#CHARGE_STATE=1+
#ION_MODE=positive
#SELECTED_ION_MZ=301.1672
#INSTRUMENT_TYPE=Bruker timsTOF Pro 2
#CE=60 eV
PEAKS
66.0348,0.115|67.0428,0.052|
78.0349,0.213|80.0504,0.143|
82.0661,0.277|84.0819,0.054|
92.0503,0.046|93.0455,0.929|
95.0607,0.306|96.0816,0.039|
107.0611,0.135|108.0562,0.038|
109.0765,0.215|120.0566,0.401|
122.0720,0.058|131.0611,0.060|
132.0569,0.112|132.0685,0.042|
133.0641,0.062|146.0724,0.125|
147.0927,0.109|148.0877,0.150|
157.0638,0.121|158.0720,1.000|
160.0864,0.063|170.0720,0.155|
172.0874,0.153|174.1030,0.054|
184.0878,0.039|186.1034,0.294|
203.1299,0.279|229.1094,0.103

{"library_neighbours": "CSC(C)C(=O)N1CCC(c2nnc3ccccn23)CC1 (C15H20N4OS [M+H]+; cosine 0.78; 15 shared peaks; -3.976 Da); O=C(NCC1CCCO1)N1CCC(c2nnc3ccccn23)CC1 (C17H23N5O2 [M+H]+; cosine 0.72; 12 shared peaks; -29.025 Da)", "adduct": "[M+H]+", "neutral_mass": "300.1586", "formula": "C16H20N4O2", "fragments": "203.1299 C11H15N4+; 186.1034 C11H12N3+; 172.0874 C10H10N3+; 170.0720 C10H8N3+; 158.0720 C9H8N3+; 120.0566 C6H6N3+; 82.0661 C5H8N+; 78.0349 C5H4N+", "rdbe": "9", "smiles": "O=C(OC1CCC1)N1CCC(c2nnc3ccccn23)CC1", "name": "cyclobutyl 4-{[1,2,4]triazolo[4,3-a]pyridin-3-yl}piperidine-1-carboxylate"}
